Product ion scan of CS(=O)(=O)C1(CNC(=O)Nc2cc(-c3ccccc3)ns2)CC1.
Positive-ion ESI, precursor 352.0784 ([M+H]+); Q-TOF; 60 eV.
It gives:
masses = [74.006,77.039,81.001,85.970,91.055,99.986,104.050,106.065,109.011,116.050,117.058,121.011,123.027,136.022,148.022,150.038,160.022,177.049,185.017,203.028]
heights = [0.09,0.06,0.03,0.09,0.02,0.25,0.04,0.10,0.06,0.04,0.05,0.05,0.09,0.05,0.08,0.15,0.24,0.52,0.03,1.00]
annotation = ["C2H4NS+","C6H5+","CH5O2S+","","","C3H2NOS+","","","","","","","","","","","C9H6NS+","C9H9N2S+","C10H5N2S+","C10H7N2OS+"]
Ion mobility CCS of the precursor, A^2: 181.3
